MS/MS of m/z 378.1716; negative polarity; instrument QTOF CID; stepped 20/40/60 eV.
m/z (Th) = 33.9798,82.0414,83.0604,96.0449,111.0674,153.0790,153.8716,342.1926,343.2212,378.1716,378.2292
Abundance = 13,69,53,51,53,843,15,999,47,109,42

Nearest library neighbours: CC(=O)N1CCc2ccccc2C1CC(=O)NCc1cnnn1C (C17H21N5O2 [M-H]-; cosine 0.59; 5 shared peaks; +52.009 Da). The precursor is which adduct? [M+Cl]-. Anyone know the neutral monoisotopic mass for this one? 343.2008. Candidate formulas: C10H27ClFN9O (+3.2 ppm), C9H27FN9O2P (+3.7 ppm), C18H25N5O2 (+4.0 ppm), C15H31F2NO3S (+8.5 ppm); 27 CHNOPSFCl formulas within 10 ppm. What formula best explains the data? C18H25N5O2. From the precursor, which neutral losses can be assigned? ClH (hydrogen chloride) to 342.1926. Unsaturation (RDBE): 9. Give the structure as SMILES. Cn1nncc1CNC(=O)CC1(O)CCCN(Cc2ccccc2)C1. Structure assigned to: 2-(1-benzyl-3-hydroxypiperidin-3-yl)-N-[(1-methyl-1H-1,2,3-triazol-5-yl)methyl]acetamide.
